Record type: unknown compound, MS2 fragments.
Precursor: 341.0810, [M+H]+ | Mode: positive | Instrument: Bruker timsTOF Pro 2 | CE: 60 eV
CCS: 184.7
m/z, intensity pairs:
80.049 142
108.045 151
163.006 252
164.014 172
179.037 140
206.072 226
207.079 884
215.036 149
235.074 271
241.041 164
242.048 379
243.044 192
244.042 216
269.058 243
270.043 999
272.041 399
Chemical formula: C17H13ClN4O2. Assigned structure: CC1Oc2ccc(Nc3ncnc4cc(Cl)ccc34)cc2NC1=O.
